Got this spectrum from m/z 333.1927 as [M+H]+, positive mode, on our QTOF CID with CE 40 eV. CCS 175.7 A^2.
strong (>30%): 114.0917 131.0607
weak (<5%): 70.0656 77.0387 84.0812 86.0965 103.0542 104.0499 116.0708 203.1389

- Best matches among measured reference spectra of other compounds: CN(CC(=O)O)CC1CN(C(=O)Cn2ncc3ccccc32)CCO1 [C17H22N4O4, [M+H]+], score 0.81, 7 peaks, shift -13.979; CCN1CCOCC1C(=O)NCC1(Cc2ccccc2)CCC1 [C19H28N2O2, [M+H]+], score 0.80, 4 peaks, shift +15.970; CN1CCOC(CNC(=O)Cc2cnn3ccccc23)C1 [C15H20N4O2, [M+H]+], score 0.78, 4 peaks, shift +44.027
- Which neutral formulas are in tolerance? C14H25FN4O4 (-1.7 ppm), C17H24N4O3 (+1.8 ppm), C17H32O2S2 (+3.2 ppm), C14H28ClF3N2O (+3.6 ppm), C16H28O7 (+5.8 ppm); 26 CHNOPSFCl formulas within 10 ppm
- Formula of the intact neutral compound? C17H24N4O3
- Calculated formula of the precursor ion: C17H25N4O3+
- Substructure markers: 77.0387 = phenyl
- Moieties: ester, methoxy, tertiary amine, benzene ring, morpholine, pyrazole
- Structure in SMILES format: C(CN1CCOCC1)N(CC(=O)OC)Cc1ccc2cn[nH]c2c1
